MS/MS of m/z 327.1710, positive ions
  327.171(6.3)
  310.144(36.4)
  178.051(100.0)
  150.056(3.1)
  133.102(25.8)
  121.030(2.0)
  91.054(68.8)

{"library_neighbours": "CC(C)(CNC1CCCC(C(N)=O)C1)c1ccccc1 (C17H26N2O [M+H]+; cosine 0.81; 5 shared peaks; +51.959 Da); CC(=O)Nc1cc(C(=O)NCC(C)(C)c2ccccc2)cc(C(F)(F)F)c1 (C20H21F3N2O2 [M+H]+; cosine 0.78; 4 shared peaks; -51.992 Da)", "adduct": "[M+H]+", "candidate_formulas": "C19H22N2O3 (+2.1 ppm), C17H27O4P (-3.0 ppm), C13H24F2N2O5 (-4.9 ppm), C14H22F4N2O2 (+6.1 ppm), C14H28FO5P (-6.5 ppm); 39 CHNOPSFCl formulas within 10 ppm", "formula": "C19H22N2O3", "fragments": "310.144 C19H20NO3+; 178.051 C9H8NO3+; 91.054 C7H7+", "diagnostic_ions": "91.054 = benzyl/tropylium", "smiles": "CC(CCc1ccccc1)NC(=O)COc1ccccc1C(N)=O", "instrument": "Bruker timsTOF Pro 2", "collision_energy": "20 eV", "ccs": "175.7"}
